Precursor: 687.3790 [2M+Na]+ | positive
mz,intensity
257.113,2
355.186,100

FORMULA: C16H24N6O2
SMILES: CN(C)c1ccc2nnc(CNC(=O)CC3(O)CCCCC3)n2n1
INSTRUMENT: Bruker timsTOF Pro 2
COLLISION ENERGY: 40 eV
CCS: 265.1
